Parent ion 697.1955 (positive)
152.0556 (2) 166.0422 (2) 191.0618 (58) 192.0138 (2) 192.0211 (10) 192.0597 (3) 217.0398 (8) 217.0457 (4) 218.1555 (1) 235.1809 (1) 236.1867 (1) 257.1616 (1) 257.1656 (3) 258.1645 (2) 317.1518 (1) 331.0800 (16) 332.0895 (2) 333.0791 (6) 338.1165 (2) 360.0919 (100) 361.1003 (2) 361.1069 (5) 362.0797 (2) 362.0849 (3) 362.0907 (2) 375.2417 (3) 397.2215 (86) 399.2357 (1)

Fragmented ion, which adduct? [2M+Na]+
Mass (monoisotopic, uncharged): 337.1031
Formula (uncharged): C14H19N5OS2
Give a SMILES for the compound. CCCc1nnc(NC(=O)NC(c2ncc(C)s2)C2CC2)s1
Which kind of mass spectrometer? Bruker timsTOF Pro 2
CE: 20/40/60 eV combined
CCS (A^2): 259.8
